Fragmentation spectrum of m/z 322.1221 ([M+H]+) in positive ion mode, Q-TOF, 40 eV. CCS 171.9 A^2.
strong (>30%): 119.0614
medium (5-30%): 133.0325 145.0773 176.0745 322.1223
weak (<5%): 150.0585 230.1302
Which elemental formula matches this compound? C15H19N3O3S. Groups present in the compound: amide; benzene ring; imidazole. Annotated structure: c1cccc2ncn(C(C)C(=O)NCC3CCS(=O)(=O)C3)c12. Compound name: 2-(1H-1,3-benzodiazol-1-yl)-N-[(1,1-dioxo-1lambda6-thiolan-3-yl)methyl]propanamide.
